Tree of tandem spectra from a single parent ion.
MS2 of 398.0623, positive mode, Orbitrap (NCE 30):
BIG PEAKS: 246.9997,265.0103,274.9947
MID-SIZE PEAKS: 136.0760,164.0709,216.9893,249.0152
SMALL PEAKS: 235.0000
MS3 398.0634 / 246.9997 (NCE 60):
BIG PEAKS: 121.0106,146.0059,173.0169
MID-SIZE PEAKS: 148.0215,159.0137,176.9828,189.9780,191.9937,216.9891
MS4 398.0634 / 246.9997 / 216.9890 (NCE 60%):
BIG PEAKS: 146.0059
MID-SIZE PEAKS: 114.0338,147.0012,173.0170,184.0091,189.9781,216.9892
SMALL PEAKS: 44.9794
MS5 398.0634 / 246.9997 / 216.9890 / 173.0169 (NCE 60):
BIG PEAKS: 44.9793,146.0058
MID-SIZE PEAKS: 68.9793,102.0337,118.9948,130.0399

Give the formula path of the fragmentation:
C19H16N3O3S2+, minus C8H9NO2 gives C11H7N2OS2+, minus CH2O gives C10H5N2S2+, minus CS gives C9H5N2S+
ADDUCT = [M+H]+
FORMULA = C19H15N3O3S2
SMILES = C(C(=O)Nc1ccccc1OC)n1cnc2scc(-c3cccs3)c2c1=O
